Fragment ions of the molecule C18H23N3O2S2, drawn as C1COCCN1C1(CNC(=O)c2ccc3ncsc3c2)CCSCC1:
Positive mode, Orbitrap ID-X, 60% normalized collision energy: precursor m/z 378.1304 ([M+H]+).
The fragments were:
strong (>30%): 162.001
medium (5-30%): 113.042 88.075 79.054
weak (<5%): 70.065
